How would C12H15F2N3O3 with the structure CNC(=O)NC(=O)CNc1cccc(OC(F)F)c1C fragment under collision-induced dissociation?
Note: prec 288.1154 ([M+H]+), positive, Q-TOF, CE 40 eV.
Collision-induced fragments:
186.073 100 C9H10F2NO+
138.072 41
136.076 10 C8H10NO+
109.045 8 C7H6F+
115.050 8 C4H7N2O2+
111.061 4
91.054 4 C7H7+
118.065 3 C8H8N+
173.065 2 C8H9F2NO+
136.056 2
CCS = 165.1
